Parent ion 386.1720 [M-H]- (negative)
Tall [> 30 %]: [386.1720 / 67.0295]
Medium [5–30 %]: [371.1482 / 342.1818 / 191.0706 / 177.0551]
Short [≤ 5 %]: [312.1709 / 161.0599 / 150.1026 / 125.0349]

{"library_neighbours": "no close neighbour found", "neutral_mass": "387.1794", "candidate_formulas": "C20H25N3O5 (-0.4 ppm), C11H27F2N9S2 (-1.6 ppm), C21H21N7O (-3.8 ppm), C17H32ClF2NO2S (-4.5 ppm), C18H30NO6P (-4.6 ppm); 38 CHNOPSFCl formulas within 5 ppm", "formula": "C20H25N3O5", "fragments": "371.1482 C19H21N3O5-, 342.1818 C19H24N3O3-, 312.1709 C18H22N3O2-, 191.0706 C11H11O3-, 177.0551 C10H9O3-, 161.0599 C10H9O2-, 125.0349 C5H5N2O2-, 67.0295 C3H3N2-", "smiles": "O(C)c1cccc(CCC(=O)N2CCC(n3cc(C(=O)O)cn3)CC2)c1OC", "instrument": "Orbitrap ID-X", "collision_energy": "20% (normalized)"}
